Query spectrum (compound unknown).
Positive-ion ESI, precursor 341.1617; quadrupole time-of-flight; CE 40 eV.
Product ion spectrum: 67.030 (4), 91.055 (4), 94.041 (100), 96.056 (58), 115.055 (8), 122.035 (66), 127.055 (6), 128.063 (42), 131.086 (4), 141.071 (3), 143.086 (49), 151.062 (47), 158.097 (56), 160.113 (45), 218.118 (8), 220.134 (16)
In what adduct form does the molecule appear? [M+H]+. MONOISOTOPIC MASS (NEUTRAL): 340.1535. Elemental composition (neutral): C18H20N4O3. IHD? 11. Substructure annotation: ester; amide; methoxy; aniline nitrogen; benzene ring; piperidine. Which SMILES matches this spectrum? COC(=O)C1(c2ccccc2)CCN(C(=O)c2nccnc2N)CC1. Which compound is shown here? methyl 1-(3-aminopyrazine-2-carbonyl)-4-phenylpiperidine-4-carboxylate.
